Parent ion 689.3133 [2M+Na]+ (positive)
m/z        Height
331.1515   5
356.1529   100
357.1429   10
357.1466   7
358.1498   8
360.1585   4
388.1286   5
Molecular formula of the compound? C16H23N5OS. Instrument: Bruker timsTOF Pro 2. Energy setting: 40 eV. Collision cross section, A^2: 251.9.
